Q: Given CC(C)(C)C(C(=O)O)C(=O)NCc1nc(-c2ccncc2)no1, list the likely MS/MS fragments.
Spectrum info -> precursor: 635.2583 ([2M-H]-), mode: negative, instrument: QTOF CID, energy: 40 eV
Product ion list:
- major (30-100%): 273.1359 [C14H17N4O2-]
- moderate (5-30%): 142.0873 [C7H12NO2-]; 114.0922 [C6H12NO-]; 169.0989; 154.0870 [C8H12NO2-]
Ion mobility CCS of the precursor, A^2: 247.5
